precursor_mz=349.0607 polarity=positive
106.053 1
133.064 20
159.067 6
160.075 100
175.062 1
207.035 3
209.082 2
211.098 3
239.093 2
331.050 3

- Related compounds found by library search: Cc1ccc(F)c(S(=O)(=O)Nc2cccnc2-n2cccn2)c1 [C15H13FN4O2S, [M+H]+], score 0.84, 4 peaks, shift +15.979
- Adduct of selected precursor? [M+H]+
- Formulas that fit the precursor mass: C14H12N4O5S (+1.7 ppm), C20H5FN6 (-7.3 ppm), C18H14ClFO4 (-8.7 ppm); 131 CHNOPSFCl formulas within 10 ppm
- Determine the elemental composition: C14H12N4O5S
- Neutral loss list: H2O (water) to 331.050
- Which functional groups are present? carboxylic acid, aniline nitrogen, sulfonamide, benzene ring, furan
- Give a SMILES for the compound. O=S(=O)(Nc1ccc(-c2nnc[nH]2)cc1)c1cc(C(=O)O)oc1C
- Name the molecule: 5-methyl-4-{[4-(4H-1,2,4-triazol-3-yl)phenyl]sulfamoyl}furan-2-carboxylic acid
- Instrument: Bruker timsTOF Pro 2
- Which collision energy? 40 eV
- Collision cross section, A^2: 174.1
